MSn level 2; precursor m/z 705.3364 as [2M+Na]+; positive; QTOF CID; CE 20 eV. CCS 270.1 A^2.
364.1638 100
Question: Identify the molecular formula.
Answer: C19H23N3O3
Question: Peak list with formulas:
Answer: 364.1638 C19H23N3NaO3+
